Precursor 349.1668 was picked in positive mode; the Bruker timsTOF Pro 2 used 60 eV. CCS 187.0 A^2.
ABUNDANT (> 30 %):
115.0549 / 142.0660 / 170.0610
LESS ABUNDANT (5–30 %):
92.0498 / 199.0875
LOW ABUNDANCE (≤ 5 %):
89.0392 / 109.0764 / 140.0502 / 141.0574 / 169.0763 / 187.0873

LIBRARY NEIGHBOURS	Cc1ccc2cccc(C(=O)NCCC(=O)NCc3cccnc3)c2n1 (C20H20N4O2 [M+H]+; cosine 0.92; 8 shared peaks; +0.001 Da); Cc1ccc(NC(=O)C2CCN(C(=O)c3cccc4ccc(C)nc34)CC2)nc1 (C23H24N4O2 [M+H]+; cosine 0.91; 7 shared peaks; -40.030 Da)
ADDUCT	[M+H]+
FORMULA	C20H20N4O2
FRAGMENTS	199.0875 C12H11N2O+; 170.0610 C11H8NO+; 142.0660 C10H8N+; 109.0764 C6H9N2+; 92.0498 C6H6N+
RDBE	13
SMILES	n1ccccc1CNC(=O)CCNC(=O)c1ccc2nc(C)ccc2c1
